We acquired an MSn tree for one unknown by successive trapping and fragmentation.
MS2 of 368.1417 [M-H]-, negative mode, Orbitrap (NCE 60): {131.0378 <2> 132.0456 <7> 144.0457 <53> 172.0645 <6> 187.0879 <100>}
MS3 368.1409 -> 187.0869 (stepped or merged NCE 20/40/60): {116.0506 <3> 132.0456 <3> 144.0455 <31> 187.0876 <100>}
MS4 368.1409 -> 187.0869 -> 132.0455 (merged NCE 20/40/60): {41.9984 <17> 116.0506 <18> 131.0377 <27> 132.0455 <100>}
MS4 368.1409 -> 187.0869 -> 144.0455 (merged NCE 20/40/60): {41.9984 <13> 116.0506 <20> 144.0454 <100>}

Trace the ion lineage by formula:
C20H19FN3O3- -(C9H8FNO2)-> C11H11N2O- -(C3H5N)-> C8H6NO-
C20H19FN3O3- -(C9H8FNO2)-> C11H11N2O- -(C2H5N)-> C9H6NO-
Question: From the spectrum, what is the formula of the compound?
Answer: C20H20FN3O3
Question: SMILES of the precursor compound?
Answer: COc1cc(F)cc(CNC(=O)N2CCC3(C2)C(=O)Nc2ccccc23)c1
